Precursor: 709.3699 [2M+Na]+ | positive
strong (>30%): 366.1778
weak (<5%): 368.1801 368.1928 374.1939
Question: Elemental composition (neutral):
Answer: C19H25N3O3
Question: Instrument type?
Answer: Bruker timsTOF Pro 2
Question: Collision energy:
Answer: 40 eV
Question: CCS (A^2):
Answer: 263.4
